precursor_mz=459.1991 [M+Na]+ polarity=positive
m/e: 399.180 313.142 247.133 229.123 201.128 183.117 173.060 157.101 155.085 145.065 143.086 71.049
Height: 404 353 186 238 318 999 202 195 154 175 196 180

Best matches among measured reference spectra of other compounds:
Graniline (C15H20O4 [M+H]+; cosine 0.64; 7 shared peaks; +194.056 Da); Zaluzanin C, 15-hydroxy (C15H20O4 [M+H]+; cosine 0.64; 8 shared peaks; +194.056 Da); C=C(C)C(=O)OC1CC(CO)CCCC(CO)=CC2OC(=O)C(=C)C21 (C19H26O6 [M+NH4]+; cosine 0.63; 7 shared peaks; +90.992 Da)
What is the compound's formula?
C23H32O8
So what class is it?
Terpene lactones
How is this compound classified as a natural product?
Terpenoids > Sesquiterpenoids > Germacrane sesquiterpenoids
Substructure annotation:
ester; lactone
Identify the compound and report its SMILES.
C=C1C(=O)OC2CC(COC(=O)C(C)C)=C(C(C)CCCOC(C)=O)C(OC(C)=O)C12
Occurs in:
Eriophyllum lanatum
Which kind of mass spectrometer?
Orbitrap ID-X
Energy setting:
NCE 45%
